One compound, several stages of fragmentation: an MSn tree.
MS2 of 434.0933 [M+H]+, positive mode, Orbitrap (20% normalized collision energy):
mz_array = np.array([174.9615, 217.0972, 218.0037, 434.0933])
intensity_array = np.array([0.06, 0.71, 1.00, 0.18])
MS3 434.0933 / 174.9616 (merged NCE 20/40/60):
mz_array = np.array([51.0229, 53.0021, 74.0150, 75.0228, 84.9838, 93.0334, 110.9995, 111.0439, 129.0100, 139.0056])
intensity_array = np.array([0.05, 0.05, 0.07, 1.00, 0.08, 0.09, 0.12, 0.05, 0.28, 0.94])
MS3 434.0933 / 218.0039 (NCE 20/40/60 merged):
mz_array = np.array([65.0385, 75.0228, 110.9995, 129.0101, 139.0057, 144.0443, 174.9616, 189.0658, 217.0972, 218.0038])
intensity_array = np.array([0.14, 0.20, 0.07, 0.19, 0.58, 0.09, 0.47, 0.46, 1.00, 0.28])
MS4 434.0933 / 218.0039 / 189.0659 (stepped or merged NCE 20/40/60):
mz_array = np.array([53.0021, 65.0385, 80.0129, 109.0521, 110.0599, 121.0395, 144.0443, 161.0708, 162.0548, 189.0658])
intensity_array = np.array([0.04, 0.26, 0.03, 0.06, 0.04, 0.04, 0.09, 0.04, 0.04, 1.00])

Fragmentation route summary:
C20H21ClN3O4S+, minus C14H17N3O2 gives C6H4ClO2S+
C20H21ClN3O4S+, minus C12H12N2O2 gives C8H9ClNO2S+
Candidate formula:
C20H20ClN3O4S
Give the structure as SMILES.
CCOc1ccc(-c2ccc(OCCNS(=O)(=O)c3ccccc3Cl)nn2)cc1
